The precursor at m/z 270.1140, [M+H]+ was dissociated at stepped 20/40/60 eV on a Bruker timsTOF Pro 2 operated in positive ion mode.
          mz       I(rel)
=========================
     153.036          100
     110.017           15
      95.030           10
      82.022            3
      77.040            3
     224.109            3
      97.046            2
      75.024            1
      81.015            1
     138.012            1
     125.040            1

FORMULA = C13H16FNO4
SMILES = COc1ccc(C(=O)NC(C(=O)O)C(C)C)c(F)c1
